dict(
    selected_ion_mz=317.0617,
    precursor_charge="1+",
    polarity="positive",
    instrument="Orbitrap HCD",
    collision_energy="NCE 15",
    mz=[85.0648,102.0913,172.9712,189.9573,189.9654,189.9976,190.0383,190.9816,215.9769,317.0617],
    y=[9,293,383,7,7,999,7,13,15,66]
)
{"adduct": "[M+H]+", "formula": "C11H17BrN4O2", "smiles": "Cn1cc(Br)c(CNC(=O)NC2CCCOC2)n1"}
